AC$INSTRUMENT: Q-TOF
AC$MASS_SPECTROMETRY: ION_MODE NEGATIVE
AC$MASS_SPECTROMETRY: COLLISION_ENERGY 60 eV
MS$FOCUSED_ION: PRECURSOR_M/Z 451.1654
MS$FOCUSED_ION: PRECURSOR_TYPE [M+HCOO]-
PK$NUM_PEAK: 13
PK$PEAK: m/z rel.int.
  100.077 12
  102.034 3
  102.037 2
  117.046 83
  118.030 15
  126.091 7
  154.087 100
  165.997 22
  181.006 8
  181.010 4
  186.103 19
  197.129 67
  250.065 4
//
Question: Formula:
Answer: C19H26N4O4S
Question: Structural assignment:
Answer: CC(NC(=O)C(C)(C)C)C(=O)N1CCN(S(=O)(=O)c2ccc(C#N)cc2)CC1
